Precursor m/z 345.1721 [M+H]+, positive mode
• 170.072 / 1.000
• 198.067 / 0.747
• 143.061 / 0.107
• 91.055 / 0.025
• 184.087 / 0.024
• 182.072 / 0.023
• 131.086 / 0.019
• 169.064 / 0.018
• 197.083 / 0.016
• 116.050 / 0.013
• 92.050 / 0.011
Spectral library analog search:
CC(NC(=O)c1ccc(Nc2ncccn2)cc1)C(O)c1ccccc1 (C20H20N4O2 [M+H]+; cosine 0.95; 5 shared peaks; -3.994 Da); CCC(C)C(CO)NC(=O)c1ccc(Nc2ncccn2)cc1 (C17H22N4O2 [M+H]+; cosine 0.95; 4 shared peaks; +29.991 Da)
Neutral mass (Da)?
344.1637
Suggest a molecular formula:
C21H20N4O
State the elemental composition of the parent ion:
C21H21N4O+
Substructure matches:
amide; aniline nitrogen; benzene ring
Best-matching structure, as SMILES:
c1ccc(C2C(C)CN2C(=O)c2cccc(Nc3cnccn3)c2)cc1
Give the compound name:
N-[3-(3-methyl-2-phenylazetidine-1-carbonyl)phenyl]pyrazin-2-amine
Which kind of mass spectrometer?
Bruker timsTOF Pro 2
Collision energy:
40 eV
CCS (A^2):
183.8
